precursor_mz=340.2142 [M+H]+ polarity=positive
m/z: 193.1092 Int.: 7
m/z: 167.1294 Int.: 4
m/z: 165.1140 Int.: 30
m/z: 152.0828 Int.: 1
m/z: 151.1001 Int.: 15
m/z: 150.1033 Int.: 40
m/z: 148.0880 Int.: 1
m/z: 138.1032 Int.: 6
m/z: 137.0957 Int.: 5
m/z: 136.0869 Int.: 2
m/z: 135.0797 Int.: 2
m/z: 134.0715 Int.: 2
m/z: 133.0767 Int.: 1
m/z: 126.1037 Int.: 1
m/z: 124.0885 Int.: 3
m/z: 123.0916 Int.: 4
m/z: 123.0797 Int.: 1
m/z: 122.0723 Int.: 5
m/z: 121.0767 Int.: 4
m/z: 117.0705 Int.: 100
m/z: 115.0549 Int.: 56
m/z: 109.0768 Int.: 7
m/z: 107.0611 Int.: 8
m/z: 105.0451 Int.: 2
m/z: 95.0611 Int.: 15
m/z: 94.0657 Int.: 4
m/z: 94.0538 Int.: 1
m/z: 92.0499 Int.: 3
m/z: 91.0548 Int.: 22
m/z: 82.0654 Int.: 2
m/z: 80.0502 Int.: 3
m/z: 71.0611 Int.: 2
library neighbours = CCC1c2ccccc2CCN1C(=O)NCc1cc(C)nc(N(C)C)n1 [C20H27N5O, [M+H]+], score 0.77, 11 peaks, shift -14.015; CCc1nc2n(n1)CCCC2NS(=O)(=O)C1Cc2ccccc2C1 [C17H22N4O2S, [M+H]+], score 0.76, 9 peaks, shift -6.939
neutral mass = 339.2059
formula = C19H25N5O
groups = urea; benzene ring; pyrimidine
smiles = Cc1cc(CNC(=O)N(C)C2CCc3ccccc32)nc(N(C)C)n1
instrument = Bruker timsTOF Pro 2
collision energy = 60 eV
ccs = 185.5
